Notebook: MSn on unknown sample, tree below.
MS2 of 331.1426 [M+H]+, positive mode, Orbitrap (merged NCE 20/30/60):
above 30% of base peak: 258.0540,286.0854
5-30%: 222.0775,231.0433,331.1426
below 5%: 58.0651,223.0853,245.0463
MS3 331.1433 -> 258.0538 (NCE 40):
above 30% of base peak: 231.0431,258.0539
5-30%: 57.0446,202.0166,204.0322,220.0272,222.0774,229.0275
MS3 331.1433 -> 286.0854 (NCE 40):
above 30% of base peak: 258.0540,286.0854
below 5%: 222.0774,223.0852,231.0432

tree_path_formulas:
C16H20ClN6+ -(C4H11N)-> C12H9ClN5+
C16H20ClN6+ -(C2H7N)-> C14H13ClN5+
1. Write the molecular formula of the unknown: C16H19ClN6
2. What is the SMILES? c12ncnc(NCCCN(C)C)c1cnn2-c1ccc(Cl)cc1
